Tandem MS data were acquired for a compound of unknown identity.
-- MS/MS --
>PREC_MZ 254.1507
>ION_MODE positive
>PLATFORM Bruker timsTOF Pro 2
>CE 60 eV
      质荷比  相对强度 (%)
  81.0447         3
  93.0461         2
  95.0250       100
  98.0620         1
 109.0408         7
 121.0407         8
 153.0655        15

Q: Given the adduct [M+H]+, what is the neutral mass? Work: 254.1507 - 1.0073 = 253.1434 Da.
Within 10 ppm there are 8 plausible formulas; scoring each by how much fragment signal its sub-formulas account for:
C12H19N3O3 +3.1 ppm, 100%
C10H24NO4P -3.4 ppm, 86%
C10H16FN7 -6.7 ppm, 88%
The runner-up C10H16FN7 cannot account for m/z 153.0655, which C12H19N3O3 explains as C7H9N2O2+.
Going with C12H19N3O3 here - most fragments fit it, +3.1 ppm off, RDBE 5.
Breaking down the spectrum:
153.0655 C7H9N2O2+, loss of C5H11NO
121.0407 C6H5N2O+, loss of C6H15NO2
109.0408 C5H5N2O+, loss of C7H15NO2
95.0250 C4H3N2O+, loss of C8H17NO2
Cleaved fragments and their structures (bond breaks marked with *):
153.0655 *C(=O)c1ccn(CCOC)n1
121.0407 *CCn1ccc(C(*)=O)n1
95.0250 *C(=O)c1ccn(*)n1
Record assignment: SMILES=COCCn1ccc(C(=O)NCC2CCCO2)n1; formula=C12H19N3O3
